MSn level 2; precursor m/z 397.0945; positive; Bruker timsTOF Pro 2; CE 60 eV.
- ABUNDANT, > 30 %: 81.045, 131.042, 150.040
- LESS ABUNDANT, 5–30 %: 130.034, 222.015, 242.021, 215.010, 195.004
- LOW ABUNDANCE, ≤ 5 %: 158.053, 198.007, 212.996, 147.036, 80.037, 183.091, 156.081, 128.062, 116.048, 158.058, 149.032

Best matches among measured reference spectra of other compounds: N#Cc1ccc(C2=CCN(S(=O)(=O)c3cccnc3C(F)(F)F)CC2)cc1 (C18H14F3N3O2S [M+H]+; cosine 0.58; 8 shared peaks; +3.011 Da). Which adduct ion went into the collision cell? [M+H]+. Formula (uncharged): C17H15F3N4O2S. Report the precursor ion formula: C17H16F3N4O2S+. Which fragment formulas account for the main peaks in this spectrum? 215.010 C5H6F3N2O2S+, 195.004 C5H5F2N2O2S+, 81.045 C4H5N2+. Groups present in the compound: nitrile, sulfonamide, benzene ring, pyrazole, trifluoromethyl. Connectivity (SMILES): Cn1nc(C(F)(F)F)cc1S(=O)(=O)N1CC=C(c2ccc(C#N)cc2)CC1. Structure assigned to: 4-(1-{[1-methyl-3-(trifluoromethyl)-1H-pyrazol-5-yl]sulfonyl}-1,2,3,6-tetrahydropyridin-4-yl)benzonitrile.
